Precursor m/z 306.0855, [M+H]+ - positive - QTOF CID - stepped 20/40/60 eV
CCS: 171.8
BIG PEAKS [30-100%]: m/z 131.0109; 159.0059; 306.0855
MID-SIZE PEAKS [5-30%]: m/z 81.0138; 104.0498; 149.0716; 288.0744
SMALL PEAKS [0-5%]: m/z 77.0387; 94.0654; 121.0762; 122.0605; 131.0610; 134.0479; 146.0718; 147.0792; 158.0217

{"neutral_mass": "305.0776", "precursor_ion": "C15H11F3N3O+", "fragments": "288.0744 C15H9F3N3+, 159.0059 C7H2F3O+, 131.0109 C6H2F3+", "neutral_losses": "H2O (water) to 288.0744", "diagnostic_ions": "77.0387 = phenyl", "formula": "C15H10F3N3O", "rdbe": "11", "groups": "amide, benzene ring, pyrazole, aryl fluoride", "smiles": "Cc1cc(NC(=O)c2c(F)ccc(F)c2F)cc2[nH]ncc12"}
